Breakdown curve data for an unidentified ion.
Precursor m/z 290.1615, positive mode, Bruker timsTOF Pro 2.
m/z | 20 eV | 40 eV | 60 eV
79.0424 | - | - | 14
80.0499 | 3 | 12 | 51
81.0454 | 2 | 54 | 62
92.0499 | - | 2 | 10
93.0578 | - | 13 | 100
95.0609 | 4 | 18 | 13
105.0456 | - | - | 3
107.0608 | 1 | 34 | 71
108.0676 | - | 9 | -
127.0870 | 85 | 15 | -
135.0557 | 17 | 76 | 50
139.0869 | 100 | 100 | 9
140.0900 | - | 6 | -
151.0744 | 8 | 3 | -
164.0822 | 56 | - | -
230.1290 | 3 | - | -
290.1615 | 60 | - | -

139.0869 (C7H11N2O+) rules the low-energy spectrum, and 93.0578 (C6H7N+) rules the high-energy one.
ADDUCT: [M+H]+
FRAGMENTS: 164.0822 C8H10N3O+, 139.0869 C7H11N2O+, 135.0557 C7H7N2O+, 127.0870 C6H11N2O+, 107.0608 C6H7N2+, 95.0609 C5H7N2+, 93.0578 C6H7N+, 81.0454 C4H5N2+
FORMULA: C14H19N5O2
SMILES: COCCn1cc(CNC(=O)NCc2ccncc2)cn1
